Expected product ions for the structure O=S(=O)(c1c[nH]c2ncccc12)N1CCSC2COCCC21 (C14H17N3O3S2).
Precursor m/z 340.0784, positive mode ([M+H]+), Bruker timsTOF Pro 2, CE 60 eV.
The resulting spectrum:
high (30-100%): 118.053 [C7H6N2+]; 119.060 [C7H7N2+]. mid (5-30%): 133.040; 135.056; 91.042 [C6H5N+]; 117.045 [C7H5N2+]; 183.022 [C7H7N2O2S+]; 92.050 [C6H6N+]; 78.035 [C5H4N+]. low (0-5%): 107.061; 132.056; 128.053 [C6H10NS+]; 163.034; 105.045; 131.060.
Collision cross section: 180.7
